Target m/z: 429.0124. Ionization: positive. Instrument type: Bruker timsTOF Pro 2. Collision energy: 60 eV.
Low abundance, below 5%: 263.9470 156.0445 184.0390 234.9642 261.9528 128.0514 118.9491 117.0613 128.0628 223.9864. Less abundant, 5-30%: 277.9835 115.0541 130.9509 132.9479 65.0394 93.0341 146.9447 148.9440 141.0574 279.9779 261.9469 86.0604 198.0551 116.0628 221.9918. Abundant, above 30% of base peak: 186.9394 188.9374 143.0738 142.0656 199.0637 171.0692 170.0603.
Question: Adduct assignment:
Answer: [M+H]+
Question: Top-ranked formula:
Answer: C16H17BrN2O5S
Question: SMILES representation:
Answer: Cc1cc(Br)oc1C(=O)Nc1ccc(S(=O)(=O)N2CCOCC2)cc1
